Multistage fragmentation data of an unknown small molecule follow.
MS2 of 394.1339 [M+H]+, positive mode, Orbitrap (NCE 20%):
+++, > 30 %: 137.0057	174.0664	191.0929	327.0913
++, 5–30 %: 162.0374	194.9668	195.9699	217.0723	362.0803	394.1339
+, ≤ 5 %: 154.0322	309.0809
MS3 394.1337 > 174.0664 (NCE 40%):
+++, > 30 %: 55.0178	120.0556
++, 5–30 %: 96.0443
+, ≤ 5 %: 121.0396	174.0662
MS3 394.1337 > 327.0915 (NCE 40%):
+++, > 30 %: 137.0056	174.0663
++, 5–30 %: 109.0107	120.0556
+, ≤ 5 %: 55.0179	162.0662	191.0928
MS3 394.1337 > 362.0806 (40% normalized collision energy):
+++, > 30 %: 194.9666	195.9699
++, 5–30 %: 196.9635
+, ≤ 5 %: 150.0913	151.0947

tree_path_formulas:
C20H20N5O2S+ -(C11H12N2OS)-> C9H8N3O+
C20H20N5O2S+ -(C4H5N)-> C16H15N4O2S+
C20H20N5O2S+ -(CH6N)-> C19H14N4O2S+
Provide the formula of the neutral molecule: C20H19N5O2S
Structure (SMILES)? O=C(CC(c1ccsc1)n1cccc1)NCCc1nc(-c2ccccn2)no1
